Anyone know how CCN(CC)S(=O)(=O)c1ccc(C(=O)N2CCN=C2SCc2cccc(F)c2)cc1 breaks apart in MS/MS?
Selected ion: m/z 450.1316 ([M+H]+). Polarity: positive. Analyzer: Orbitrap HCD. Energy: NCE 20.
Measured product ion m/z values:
240.0688 100 C11H14NO3S+ / 450.1311 67 C21H25FN3O3S2+ / 283.1113 32 C13H19N2O3S+ / 109.0446 22 C7H6F+ / 348.1061 3 / 194.1650 3
